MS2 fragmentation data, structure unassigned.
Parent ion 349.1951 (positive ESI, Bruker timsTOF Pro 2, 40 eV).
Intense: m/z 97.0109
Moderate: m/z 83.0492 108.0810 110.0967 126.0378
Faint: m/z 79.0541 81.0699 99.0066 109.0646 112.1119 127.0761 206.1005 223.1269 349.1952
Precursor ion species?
[M+H]+
Exact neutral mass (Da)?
348.1871
Composition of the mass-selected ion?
C19H29N2O2S+
For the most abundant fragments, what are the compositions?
126.0378 C6H8NS+, 110.0967 C7H12N+, 108.0810 C7H10N+, 97.0109 C5H5S+, 83.0492 C5H7O+
Formula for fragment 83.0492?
C5H7O+
Product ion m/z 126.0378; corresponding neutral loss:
C13H21NO2
Give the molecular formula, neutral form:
C19H28N2O2S
rdbe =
7
Notes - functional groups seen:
amide; secondary amine; piperidine; thiophene
Please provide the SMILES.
O=C(CCC1CCOC1)N(Cc1ccsc1)C1CC12CCNCC2
